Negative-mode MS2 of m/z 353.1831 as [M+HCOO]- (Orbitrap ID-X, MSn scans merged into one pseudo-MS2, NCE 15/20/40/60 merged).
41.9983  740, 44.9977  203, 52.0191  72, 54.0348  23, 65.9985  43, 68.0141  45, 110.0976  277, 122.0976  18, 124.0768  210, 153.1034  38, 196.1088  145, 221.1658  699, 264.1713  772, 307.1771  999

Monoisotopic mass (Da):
308.1848
Possible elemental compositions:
C15H24N4O3 (+0.2 ppm), C15H32O2S2 (+1.7 ppm), C10H25ClN8O (+3.0 ppm), C14H28O7 (+4.5 ppm); 7 CHNOPSFCl formulas within 5 ppm
What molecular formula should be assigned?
C15H24N4O3
Fragment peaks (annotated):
307.1771 C15H23N4O3-; 124.0768 C7H10NO-; 41.9983 CNO-
What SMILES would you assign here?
CC(C)(C)n1cc(CNC(=O)NCC2CCC2)c(=O)[nH]c1=O
